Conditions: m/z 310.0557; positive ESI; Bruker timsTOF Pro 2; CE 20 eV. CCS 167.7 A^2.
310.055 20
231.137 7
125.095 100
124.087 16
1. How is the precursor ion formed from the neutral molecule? [M+H]+
2. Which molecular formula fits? C13H16BrN3O
3. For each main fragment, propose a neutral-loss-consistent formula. 231.137 C13H17N3O+; 124.087 C6H10N3+
4. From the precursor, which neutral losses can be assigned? Br (a bromine radical) to 231.137
5. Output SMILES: CCc1nnc(COc2ccc(Br)cc2C)n1C
6. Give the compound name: 3-[(4-bromo-2-methylphenoxy)methyl]-5-ethyl-4-methyl-4H-1,2,4-triazole
